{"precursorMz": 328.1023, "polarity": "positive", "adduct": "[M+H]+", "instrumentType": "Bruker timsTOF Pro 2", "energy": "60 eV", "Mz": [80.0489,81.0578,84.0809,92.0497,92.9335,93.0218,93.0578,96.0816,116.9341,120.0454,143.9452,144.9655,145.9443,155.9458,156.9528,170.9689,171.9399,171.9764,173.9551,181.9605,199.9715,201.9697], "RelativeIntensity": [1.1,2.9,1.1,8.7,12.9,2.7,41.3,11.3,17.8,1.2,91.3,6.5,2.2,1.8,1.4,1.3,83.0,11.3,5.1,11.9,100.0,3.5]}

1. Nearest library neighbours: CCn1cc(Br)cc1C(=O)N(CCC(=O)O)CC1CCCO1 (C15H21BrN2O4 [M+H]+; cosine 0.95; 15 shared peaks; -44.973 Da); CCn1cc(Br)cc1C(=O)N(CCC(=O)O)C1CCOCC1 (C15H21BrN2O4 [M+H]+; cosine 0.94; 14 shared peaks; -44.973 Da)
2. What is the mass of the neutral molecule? 327.0946
3. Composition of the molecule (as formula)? C14H22BrN3O
4. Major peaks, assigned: 199.9715 C7H7BrNO+; 181.9605 C7H5BrN+; 171.9399 C5H3BrNO+; 143.9452 C4H3BrN+; 93.0578 C6H7N+
5. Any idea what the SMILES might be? CCn1cc(Br)cc1C(=O)N1CCCC(CNC)C1
